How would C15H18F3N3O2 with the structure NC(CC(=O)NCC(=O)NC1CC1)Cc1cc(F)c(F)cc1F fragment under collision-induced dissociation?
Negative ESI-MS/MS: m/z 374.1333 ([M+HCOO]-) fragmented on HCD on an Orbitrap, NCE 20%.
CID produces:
#M/Z,Rel. Int.
44.9978,0.23
139.0508,0.04
145.0267,0.03
155.0820,0.13
182.0928,0.14
225.0838,0.04
249.0836,0.03
265.1149,0.02
291.0945,0.03
308.1210,0.26
311.1007,0.03
328.1274,1.00
